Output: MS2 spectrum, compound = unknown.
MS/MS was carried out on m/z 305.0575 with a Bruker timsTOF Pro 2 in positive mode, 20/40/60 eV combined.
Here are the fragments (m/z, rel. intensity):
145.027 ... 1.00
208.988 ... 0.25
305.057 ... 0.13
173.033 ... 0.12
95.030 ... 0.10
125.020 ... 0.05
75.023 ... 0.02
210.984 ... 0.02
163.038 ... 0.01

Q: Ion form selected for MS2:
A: [M+H-CH3OH]+
Q: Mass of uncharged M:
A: 336.0755
Q: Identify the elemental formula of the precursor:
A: C12H12F3N2O2S+
Q: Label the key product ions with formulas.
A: 208.988 C7H4F3O2S+; 145.027 C7H4F3+
Q: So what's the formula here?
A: C13H15F3N2O3S
Q: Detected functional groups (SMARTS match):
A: methoxy; nitrile; sulfonamide; benzene ring; trifluoromethyl
Q: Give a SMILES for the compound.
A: COCCN(CCC#N)S(=O)(=O)c1cccc(C(F)(F)F)c1
